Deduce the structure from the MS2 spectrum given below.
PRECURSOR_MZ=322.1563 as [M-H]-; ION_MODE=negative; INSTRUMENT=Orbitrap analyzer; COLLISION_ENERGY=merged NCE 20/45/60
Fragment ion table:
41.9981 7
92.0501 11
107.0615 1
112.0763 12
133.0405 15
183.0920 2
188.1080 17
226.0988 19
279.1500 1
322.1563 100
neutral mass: 323.1634
precursor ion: C19H20N3O2-
fragments: 226.0988 C13H12N3O-, 188.1080 C12H14NO-, 133.0405 C7H5N2O-
diagnostic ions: 41.9981 = cyanate
formula: C19H21N3O2
rdbe: 11
groups: amide, benzene ring, pyridine
smiles: Cc1ccnc(NC(=O)c2cccc(NC(=O)C3CCCC3)c2)c1
